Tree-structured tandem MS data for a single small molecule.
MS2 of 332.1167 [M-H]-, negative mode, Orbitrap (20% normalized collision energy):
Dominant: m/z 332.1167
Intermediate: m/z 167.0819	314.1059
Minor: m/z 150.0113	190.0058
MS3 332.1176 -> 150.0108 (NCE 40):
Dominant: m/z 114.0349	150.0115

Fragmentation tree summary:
C17H19ClN3O2- -(C9H14N2O2)-> C8H5ClN-
{"formula": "C17H20ClN3O2", "smiles": "n1(CC(=O)NC2(C(N)=O)CCCCC2)ccc2ccc(Cl)cc21"}
